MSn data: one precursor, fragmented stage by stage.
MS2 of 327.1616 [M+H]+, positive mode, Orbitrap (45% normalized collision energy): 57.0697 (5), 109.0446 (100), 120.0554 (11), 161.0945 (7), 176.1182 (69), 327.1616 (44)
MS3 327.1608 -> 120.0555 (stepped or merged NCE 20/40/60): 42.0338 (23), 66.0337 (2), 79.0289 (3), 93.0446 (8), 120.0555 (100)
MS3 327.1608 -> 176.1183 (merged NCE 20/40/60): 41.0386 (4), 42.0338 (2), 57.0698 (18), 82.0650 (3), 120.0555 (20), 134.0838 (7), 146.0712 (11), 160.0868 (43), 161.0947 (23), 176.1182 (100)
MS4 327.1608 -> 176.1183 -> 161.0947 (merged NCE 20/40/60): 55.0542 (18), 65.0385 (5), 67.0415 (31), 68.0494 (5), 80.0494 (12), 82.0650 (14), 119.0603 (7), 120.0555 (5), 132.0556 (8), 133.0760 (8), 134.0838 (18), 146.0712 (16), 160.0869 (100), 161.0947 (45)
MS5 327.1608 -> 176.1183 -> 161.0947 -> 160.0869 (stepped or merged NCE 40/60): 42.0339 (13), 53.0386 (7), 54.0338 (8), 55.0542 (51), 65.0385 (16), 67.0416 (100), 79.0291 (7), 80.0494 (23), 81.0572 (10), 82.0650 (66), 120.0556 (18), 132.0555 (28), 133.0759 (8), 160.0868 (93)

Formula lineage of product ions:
C18H20FN4O+ -(C12H14FNO)-> C6H6N3+
C18H20FN4O+ -(C8H6FNO)-> C10H14N3+ -(CH3)-> C9H11N3+ -(H)-> C9H10N3+
1. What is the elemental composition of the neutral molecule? C18H19FN4O
2. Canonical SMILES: CC(C)(C)c1cn2nc(C(=O)NCc3ccccc3F)ccc2n1
